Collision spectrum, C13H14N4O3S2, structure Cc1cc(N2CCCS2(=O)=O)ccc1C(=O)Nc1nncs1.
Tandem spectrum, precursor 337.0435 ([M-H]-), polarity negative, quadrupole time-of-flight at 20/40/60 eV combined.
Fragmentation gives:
<peaks>
168.0569 : 2
186.0674 : 100
214.0982 : 3
245.0496 : 11 C11H9N4OS-
278.0605 : 61
337.0438 : 98 C13H13N4O3S2-
</peaks>
